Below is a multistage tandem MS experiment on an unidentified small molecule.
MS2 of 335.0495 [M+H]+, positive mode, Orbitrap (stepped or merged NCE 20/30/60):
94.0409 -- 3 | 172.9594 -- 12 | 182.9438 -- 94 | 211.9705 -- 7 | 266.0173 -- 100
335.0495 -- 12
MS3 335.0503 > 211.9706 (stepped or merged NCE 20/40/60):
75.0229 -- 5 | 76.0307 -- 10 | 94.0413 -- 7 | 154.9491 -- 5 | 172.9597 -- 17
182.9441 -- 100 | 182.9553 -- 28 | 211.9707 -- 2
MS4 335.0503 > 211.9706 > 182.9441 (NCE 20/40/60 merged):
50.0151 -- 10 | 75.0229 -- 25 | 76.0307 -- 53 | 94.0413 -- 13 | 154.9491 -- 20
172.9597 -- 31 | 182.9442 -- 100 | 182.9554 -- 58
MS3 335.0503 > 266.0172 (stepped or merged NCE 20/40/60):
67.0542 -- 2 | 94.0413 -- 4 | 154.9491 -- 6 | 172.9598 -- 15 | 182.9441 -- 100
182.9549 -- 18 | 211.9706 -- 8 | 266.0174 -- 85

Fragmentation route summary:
C14H16BrN4O+ -(C6H9N3)-> C8H7BrNO+ -(CH3N)-> C7H4BrO+
C14H16BrN4O+ -(C2H3N3)-> C12H13BrNO+
Composition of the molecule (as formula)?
C14H15BrN4O
2D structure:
c1ccc(Br)cc1C(=O)N1CCC(n2ccnn2)CC1
